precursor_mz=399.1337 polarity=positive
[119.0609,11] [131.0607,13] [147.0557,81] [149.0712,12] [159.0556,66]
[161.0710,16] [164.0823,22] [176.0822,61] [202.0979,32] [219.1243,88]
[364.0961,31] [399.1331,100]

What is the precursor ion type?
[M+H]+
exact_mass_neutral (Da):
398.1258
So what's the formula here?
C19H19ClN6O2
Major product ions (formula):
219.1243 C11H15N4O+, 159.0556 C9H7N2O+, 147.0557 C8H7N2O+
In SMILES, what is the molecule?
NC(=O)c1cccnc1N1CCN(Cc2nc3ccc(Cl)cc3c(=O)[nH]2)CC1
Assigned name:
2-{4-[(6-chloro-4-oxo-3,4-dihydroquinazolin-2-yl)methyl]piperazin-1-yl}pyridine-3-carboxamide
Instrument:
Bruker timsTOF Pro 2
Collision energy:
stepped 20/40/60 eV
Collision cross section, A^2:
197.9
